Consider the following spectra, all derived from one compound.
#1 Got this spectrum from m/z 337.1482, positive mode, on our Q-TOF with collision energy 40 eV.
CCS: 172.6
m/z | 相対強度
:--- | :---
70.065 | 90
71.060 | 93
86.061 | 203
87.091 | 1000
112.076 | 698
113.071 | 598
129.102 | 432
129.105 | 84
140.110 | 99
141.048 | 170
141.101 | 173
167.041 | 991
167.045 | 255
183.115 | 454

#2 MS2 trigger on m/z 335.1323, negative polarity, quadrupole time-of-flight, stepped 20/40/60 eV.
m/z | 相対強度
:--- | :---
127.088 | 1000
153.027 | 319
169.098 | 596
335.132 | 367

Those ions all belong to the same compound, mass 336.1409 from 337.1482 as [M+H]+, 336.1396 from 335.1323 as [M-H]-.
Formula	C16H18F2N4O2
Fragments	from the [M-H]- precursor, 169.098 C8H13N2O2-; 153.027 C7H3F2N2-; 127.088 C6H11N2O-
Smiles	CC(=O)N1CCN(C(=O)CCNc2c(F)cc(C#N)cc2F)CC1
